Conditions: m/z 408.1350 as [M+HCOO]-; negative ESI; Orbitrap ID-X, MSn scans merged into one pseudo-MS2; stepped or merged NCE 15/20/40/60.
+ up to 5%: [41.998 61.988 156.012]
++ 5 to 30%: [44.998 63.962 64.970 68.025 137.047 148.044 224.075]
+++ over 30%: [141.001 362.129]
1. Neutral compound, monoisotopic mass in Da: 363.1365
2. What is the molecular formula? C16H21N5O3S
3. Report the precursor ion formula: C17H22N5O5S-
4. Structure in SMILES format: c1cccc(C(=O)NCCn2cncn2)c1S(=O)(=O)N1CCCCC1
